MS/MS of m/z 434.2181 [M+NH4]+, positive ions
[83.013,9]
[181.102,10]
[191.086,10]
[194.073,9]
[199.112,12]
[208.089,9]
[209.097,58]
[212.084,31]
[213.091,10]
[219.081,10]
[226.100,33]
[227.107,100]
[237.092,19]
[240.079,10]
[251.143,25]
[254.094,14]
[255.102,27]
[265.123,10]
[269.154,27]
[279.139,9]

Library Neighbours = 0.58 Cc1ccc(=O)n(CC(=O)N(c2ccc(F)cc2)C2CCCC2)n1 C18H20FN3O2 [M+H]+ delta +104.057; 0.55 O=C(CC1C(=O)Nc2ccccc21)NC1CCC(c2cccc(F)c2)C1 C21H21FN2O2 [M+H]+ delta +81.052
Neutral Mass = 416.1835
Formula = C23H28O7
Np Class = Terpenoids / Diterpenoids
Smiles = COC(=O)C1(C)C(=O)C=CC2(C)c3c(O)cc(C(C)C)cc3C(O)C(OC(C)=O)C12
Reported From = Leonurus sibiricus, Chaiturus marrubiastrum
Instrument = Orbitrap ID-X
Collision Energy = NCE 60%
